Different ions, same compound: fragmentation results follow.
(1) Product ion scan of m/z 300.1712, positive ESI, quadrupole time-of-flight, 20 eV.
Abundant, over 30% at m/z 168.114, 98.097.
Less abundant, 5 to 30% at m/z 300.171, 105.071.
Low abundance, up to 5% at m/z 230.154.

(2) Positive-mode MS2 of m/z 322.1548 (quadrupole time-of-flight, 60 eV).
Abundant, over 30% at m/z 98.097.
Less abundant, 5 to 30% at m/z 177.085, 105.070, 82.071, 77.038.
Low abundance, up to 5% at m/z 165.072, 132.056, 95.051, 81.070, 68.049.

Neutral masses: 299.1639 from 300.1712 as [M+H]+, 299.1656 from 322.1548 as [M+Na]+.
Q: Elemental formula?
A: C17H21N3O2
Q: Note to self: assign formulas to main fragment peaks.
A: from the [M+Na]+ precursor, 105.070 C8H9+; 98.097 C6H12N+; 81.070 C6H9+; 77.038 C6H5+; 68.049 C4H6N+
Q: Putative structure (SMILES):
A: Cc1cccc(CC(=O)N2CCCCCC2c2ncon2)c1
